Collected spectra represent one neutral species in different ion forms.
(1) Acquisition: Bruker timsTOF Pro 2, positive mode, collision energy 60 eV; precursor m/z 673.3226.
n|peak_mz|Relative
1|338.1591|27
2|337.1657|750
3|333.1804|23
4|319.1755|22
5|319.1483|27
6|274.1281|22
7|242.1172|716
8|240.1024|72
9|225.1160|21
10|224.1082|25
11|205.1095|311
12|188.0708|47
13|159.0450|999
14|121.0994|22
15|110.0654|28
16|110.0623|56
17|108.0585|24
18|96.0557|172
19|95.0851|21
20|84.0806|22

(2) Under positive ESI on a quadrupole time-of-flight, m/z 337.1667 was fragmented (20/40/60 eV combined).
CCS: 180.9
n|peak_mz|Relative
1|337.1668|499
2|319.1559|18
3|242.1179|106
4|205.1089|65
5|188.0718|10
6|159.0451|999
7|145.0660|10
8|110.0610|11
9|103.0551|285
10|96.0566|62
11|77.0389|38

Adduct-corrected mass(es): 336.1577 from 673.3226 as [2M+H]+, 336.1594 from 337.1667 as [M+H]+.
{"formula": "C19H20N4O2", "fragments": "from the [2M+H]+ precursor, 337.1657 C19H21N4O2+; 242.1172 C15H16NO2+; 205.1095 C10H13N4O+; 159.0450 C10H7O2+; 96.0557 C4H6N3+", "smiles": "Cc1cccc2cc(C(=O)N3CCC(Nc4cccnn4)CC3)oc12"}
